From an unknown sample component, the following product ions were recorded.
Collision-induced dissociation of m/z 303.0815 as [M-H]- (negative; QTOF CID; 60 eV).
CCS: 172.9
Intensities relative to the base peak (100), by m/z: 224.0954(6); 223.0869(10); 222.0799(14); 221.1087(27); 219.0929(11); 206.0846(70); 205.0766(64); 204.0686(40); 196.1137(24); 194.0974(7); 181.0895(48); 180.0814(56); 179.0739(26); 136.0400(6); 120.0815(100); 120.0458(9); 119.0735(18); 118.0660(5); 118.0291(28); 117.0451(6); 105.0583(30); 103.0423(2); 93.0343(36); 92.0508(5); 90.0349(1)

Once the [M-H]- adduct is accounted for, M = 303.0815 + 1.0073 = 304.0888 Da.
The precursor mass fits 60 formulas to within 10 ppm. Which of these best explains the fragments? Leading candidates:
C15H14ClFN4 -1.1 ppm, 97%
C12H17FN2O4S -1.7 ppm, 100%
C15H16N2O3S +2.0 ppm, 100%
C11H15F2N4O2P -4.2 ppm, 96%
C12H15ClF2N4O -4.8 ppm, 99%
Tie-break: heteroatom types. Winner C15H16N2O3S (+2.0 ppm, RDBE 9); runner-up C12H17FN2O4S needs more element kinds.
With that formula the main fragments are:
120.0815 C8H10N-, loss of C7H5NO3S
120.0458 C7H6NO-, loss of C8H9NO2S
118.0660 C8H8N-, loss of C7H7NO3S
118.0291 C7H4NO-, loss of C8H11NO2S
105.0583 C7H7N-, loss of C8H8NO3S
92.0508 C6H6N-, loss of C9H9NO3S
The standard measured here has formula C15H16N2O3S and structure CCc1cccc(NS(=O)(=O)c2ccc(C(N)=O)cc2)c1.
Remember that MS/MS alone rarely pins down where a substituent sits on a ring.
